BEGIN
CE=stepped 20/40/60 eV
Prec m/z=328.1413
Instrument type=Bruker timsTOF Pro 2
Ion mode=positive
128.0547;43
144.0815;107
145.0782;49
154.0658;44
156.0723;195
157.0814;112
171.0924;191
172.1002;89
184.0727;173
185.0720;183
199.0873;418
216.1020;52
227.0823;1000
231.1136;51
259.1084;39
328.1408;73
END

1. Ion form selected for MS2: [M+H]+
2. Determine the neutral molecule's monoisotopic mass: 327.1331
3. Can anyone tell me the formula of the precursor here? C16H18N5O3+
4. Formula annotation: C16H17N5O3
5. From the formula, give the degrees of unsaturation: 11
6. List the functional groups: ester, amide, methoxy, benzene ring, indole
7. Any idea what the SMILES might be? COC(=O)c1c(NC(=O)C(C)n2cncn2)c2ccccc2n1C
